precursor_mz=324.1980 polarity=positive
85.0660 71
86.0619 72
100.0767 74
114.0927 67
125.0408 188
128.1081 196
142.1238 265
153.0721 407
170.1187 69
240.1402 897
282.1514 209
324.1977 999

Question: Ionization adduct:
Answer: [M+H]+
Question: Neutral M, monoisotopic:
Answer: 323.1897
Question: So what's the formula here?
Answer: C18H26FNO3
Question: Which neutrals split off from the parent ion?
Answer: C3H6 (propene) to 282.1514
Question: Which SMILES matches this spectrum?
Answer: C(C)C(Oc1ccccc1F)C(=O)N(C(C)C)C1CCOCC1
Question: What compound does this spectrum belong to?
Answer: 2-(2-fluorophenoxy)-N-(oxan-4-yl)-N-(propan-2-yl)butanamide
Question: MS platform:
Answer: Bruker timsTOF Pro 2
Question: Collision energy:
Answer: stepped 20/40/60 eV
Question: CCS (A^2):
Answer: 174.2
